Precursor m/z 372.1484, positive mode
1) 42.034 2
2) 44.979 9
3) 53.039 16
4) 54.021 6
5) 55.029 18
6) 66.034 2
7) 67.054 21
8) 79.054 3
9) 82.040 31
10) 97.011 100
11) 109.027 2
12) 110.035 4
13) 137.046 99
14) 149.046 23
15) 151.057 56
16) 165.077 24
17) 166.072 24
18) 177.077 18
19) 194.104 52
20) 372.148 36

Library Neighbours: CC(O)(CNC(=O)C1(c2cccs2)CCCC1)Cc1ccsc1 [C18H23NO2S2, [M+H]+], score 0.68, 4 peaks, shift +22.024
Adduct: [M+H]+
Neutral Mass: 371.1416
Candidate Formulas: C10H25N7O4S2 (+0.5 ppm), C18H21N5O2S (-1.3 ppm), C18H27ClNO3P (-1.6 ppm), C18H18FN5O3 (+4.7 ppm); 37 CHNOPSFCl formulas within 5 ppm
Formula: C18H21N5O2S
Fragments: 194.104 C8H12N5O+; 166.072 C6H8N5O+; 165.077 C7H9N4O+; 151.057 C9H11S+; 149.046 C6H5N4O+; 137.046 C5H5N4O+; 97.011 C5H5S+; 67.054 C5H7+
Groups: amide; thiophene
Smiles: CCOc1nccn2c(CNC(=O)C3(c4cccs4)CCCC3)nnc12
Instrument: Orbitrap ID-X, MSn scans merged into one pseudo-MS2
Collision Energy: NCE 20/30/40/60 merged
